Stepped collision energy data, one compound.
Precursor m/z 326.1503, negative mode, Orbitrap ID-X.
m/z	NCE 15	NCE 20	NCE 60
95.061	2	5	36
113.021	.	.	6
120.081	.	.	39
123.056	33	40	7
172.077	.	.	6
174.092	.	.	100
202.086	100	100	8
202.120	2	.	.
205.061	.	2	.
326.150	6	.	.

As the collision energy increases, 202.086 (C12H12NO2-) gives way to 174.092 (C11H12NO-) as the dominant ion.
adduct	[M-H]-
fragments	202.086 C12H12NO2-; 174.092 C11H12NO-; 123.056 C6H7N2O-; 120.081 C8H10N-; 95.061 C5H7N2-
formula	C18H21N3O3
smiles	CC(=NNC(=O)CCC(=O)Nc1ccc(C)c(C)c1)c1ccco1
